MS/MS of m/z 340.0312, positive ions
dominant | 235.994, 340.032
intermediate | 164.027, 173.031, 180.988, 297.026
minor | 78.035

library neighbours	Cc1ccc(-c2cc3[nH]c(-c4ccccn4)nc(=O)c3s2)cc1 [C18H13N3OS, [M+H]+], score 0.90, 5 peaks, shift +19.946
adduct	[M+H]+
formula	C17H10ClN3OS
precursor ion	C17H11ClN3OS+
fragments	78.035 C5H4N+
rdbe	14
groups	benzene ring, pyridine, thiophene, pyrimidine, aryl chloride
smiles	O=c1[nH]c(-c2ccccn2)nc2cc(-c3ccccc3Cl)sc12
instrument	Bruker timsTOF Pro 2
collision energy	40 eV
ccs	175.6
